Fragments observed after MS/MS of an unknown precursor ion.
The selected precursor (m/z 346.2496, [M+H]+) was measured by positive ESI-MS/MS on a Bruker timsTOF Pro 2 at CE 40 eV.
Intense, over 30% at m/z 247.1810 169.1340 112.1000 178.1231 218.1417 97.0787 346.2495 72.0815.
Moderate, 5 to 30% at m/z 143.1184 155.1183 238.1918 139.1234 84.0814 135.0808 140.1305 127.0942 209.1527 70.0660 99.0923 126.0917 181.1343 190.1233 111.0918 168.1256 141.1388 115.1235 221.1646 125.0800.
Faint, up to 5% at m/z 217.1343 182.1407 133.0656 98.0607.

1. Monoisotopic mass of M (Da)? 345.2416
2. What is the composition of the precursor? C20H32N3O2+
3. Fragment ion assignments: 247.1810 C15H23N2O+; 218.1417 C13H18N2O+; 178.1231 C11H16NO+; 169.1340 C9H17N2O+; 112.1000 C6H12N2+
4. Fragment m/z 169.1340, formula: C9H17N2O+
5. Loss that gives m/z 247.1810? C5H9NO
6. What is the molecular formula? C20H31N3O2
7. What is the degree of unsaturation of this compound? 7
8. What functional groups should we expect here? lactam; tertiary amine; benzene ring; piperazine
9. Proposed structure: Cc1ccccc1OCCN1CCN(C2CCN(C(C)C)C2=O)CC1
